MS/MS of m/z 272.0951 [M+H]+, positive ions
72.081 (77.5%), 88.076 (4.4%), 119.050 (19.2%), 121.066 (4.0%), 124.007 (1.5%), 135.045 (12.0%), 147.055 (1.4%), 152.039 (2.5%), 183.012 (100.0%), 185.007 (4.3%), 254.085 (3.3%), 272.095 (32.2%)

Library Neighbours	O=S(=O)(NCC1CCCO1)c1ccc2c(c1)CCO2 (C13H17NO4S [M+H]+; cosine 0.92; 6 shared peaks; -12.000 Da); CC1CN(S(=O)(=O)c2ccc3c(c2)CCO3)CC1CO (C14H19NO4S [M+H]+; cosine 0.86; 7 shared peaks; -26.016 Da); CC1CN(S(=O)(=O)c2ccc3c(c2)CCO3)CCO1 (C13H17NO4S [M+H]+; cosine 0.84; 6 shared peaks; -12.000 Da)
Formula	C12H17NO4S
Fragments	183.012 C8H7O3S+, 119.050 C8H7O+, 72.081 C4H10N+
Smiles	CCN(CCO)S(=O)(=O)c1ccc2c(c1)CCO2
Instrument	Bruker timsTOF Pro 2
Collision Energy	20 eV
Ccs	155.4
